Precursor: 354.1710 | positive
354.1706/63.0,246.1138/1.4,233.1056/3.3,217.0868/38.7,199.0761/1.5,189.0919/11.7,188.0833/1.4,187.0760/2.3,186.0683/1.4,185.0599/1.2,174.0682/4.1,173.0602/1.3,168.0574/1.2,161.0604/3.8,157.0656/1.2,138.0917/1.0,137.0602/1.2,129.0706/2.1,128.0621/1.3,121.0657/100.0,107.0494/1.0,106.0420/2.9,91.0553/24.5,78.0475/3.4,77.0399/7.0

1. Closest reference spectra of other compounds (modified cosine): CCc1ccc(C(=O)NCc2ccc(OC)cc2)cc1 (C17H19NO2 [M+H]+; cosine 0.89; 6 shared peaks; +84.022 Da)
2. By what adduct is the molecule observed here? [M+H]+
3. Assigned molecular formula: C21H23NO4
4. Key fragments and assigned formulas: 217.0868 C13H13O3+, 189.0919 C12H13O2+, 121.0657 C8H9O+, 91.0553 C7H7+, 77.0399 C6H5+
5. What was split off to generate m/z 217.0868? C8H11NO
6. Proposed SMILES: COc1cccc(CNC(=O)C2CC23CCOc2ccc(OC)cc23)c1
7. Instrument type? Bruker timsTOF Pro 2
8. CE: stepped 20/40/60 eV
9. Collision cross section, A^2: 268.2
